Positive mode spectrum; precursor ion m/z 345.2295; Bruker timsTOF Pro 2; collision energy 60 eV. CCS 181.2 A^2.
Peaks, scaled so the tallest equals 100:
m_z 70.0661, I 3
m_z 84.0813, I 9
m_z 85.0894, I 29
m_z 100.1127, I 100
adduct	[M+H]+
formula	C19H28N4O2
diagnostic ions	84.0813 = tetrahydropyridinium (piperidine type)
smiles	CC(C)C(C(=O)N1CCC(n2c(=O)[nH]c3ccccc32)CC1)N(C)C
